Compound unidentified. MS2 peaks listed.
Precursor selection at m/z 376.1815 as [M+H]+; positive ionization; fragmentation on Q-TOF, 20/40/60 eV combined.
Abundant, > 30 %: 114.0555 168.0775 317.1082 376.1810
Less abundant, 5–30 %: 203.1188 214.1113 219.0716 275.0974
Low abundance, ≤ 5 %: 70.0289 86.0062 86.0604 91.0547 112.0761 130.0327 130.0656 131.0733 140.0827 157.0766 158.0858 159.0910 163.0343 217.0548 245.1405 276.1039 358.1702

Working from [M+H]+: M = 376.1815 - 1.0073 = 375.1742 Da.
Mass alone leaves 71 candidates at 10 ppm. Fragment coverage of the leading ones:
C13H20F3N9O -0.2 ppm, 96%
C15H26FN5O3S +0.5 ppm, 98%
C16H30N3O3PS -0.9 ppm, 98%
C13H28F2N3O5P +2.0 ppm, 96%
C18H25N5O2S +3.5 ppm, 100%
Tie-break: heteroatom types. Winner C18H25N5O2S (+3.5 ppm, RDBE 9); runner-up C15H26FN5O3S needs more element kinds.
Product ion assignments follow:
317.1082 C15H17N4O2S+, loss of C3H9N
275.0974 C13H15N4OS+, loss of C5H11NO
245.1405 C13H17N4O+, loss of C5H9NOS
219.0716 C10H11N4S+, loss of C8H15NO2
214.1113 C8H16N5S+, loss of C10H10O2
Annotation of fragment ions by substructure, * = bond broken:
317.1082 *C(=O)CSc1nnc(N2CCOCC2)n1-c1ccccc1C
275.0974 *Sc1nnc(N2CCOCC2)n1-c1ccccc1C
245.1405 *c1nnc(N2CCOCC2)n1-c1ccccc1C
Assigned: 2-{[4-(2-methylphenyl)-5-(morpholin-4-yl)-4H-1,2,4-triazol-3-yl]sulfanyl}-N-propylacetamide / C18H25N5O2S / O1CCN(c2nnc(SCC(=O)NCCC)n2-c2ccccc2C)CC1
Exact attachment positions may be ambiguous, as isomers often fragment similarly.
